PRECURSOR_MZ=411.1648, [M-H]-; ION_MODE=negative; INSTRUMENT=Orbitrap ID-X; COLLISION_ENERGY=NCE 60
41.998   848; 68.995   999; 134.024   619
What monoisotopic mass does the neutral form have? 412.1722. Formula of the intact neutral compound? C19H23F3N4O3. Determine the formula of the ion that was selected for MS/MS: C19H22F3N4O3-. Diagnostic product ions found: 41.998 = cyanate. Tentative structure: C1CN(C(=O)Nc2ccc(OCCCC)cc2)CCC1c1nnc(C(F)(F)F)o1.
